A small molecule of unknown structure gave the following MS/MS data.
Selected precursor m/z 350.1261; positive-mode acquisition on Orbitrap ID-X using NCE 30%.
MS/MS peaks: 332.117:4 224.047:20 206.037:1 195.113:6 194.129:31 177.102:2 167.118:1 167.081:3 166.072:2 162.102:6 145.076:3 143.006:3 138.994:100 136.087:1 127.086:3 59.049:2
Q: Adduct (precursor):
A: [M+H]+
Q: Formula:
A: C17H20ClN3O3
Q: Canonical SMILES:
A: C1(NC(=O)c2ccc(Cl)cc2)CCOC1c1cnn(CCOC)c1
